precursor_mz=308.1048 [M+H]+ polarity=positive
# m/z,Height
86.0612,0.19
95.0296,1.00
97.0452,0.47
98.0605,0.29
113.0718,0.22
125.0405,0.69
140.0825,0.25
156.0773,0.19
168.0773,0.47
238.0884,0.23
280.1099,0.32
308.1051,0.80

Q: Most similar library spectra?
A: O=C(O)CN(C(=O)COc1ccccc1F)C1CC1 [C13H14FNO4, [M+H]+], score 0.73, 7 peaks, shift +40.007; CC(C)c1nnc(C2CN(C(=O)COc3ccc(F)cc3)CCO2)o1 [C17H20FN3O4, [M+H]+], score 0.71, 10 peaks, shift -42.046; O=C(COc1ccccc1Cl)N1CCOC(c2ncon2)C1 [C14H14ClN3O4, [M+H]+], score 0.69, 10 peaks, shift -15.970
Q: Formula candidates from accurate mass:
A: C14H14FN3O4 (+2.2 ppm), C10H19ClN5O2P (+3.4 ppm), C9H15ClFN7O2 (+5.0 ppm); 46 CHNOPSFCl formulas within 10 ppm
Q: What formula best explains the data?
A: C14H14FN3O4
Q: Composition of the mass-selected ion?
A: C14H15FN3O4+
Q: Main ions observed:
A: 125.0405 C7H6FO+, 97.0452 C6H6F+, 95.0296 C6H4F+
Q: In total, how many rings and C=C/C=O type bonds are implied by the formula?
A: 9
Q: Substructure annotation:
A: amide, benzene ring, morpholine, aryl fluoride
Q: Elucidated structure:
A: n1conc1C1CN(C(=O)COc2ccc(F)cc2)CCO1
Q: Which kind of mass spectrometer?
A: Bruker timsTOF Pro 2
Q: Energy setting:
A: stepped 20/40/60 eV
Q: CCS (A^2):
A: 166.9
